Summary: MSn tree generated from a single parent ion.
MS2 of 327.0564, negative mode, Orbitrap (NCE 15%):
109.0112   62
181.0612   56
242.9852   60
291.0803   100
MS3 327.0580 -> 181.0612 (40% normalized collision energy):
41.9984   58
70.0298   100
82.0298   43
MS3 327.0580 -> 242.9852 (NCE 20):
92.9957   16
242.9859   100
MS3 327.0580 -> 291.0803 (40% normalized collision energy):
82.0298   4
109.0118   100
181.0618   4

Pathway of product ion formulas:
C14H16ClN2O3S- -(C6H7ClS)-> C8H9N2O3-
C14H16ClN2O3S- -(ClH)-> C14H15N2O3S-
Q: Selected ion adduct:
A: [M+Cl]-
Q: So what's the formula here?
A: C14H16N2O3S
Q: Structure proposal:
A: O=C1CCC(NC(=O)CCSc2ccccc2)C(=O)N1
